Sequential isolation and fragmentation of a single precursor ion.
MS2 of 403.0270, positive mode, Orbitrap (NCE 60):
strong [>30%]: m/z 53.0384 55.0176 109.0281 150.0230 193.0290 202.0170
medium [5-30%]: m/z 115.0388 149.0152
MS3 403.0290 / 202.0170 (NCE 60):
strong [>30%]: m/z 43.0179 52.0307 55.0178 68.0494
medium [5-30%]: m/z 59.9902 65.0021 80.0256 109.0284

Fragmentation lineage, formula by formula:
C16H17Cl2N2O4S+, minus C9H9Cl2N gives C7H8NO4S+
1. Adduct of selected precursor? [M+H]+
2. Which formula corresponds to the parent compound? C16H16Cl2N2O4S
3. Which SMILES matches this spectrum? CNS(=O)(=O)c1cc(C(=O)N2CCc3c(Cl)cc(Cl)cc3C2)c(C)o1
4. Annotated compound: 4-(5,7-dichloro-1,2,3,4-tetrahydroisoquinoline-2-carbonyl)-N,5-dimethylfuran-2-sulfonamide
